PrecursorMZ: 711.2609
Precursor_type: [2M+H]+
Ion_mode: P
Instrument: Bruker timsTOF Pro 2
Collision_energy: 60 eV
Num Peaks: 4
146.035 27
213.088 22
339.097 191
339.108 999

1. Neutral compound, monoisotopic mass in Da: 355.1256
2. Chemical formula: C15H16F3N5O2
3. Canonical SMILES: CC1(C)C(C(F)(F)F)CCN1C(=O)c1ccnc2c(C(N)=O)cnn12
